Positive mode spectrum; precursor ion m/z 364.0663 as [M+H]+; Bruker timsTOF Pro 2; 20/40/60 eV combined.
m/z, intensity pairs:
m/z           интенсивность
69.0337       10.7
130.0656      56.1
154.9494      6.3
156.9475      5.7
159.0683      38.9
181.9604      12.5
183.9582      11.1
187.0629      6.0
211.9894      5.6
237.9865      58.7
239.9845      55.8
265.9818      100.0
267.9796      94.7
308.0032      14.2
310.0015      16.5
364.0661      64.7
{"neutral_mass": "363.0582", "formula": "C16H18BrN3O2", "precursor_ion": "C16H19BrN3O2+", "fragments": "308.0032 C12H11BrN3O2+, 237.9865 C10H9BrNO+, 181.9604 C7H5BrN+, 159.0683 C10H9NO+, 130.0656 C9H8N+", "neutral_losses": "C4H8 (butene) to 308.0032", "smiles": "CC(C)(C)c1noc(C2CCN(c3ccccc3Br)C2=O)n1", "name": "1-(2-bromophenyl)-3-(3-tert-butyl-1,2,4-oxadiazol-5-yl)pyrrolidin-2-one"}
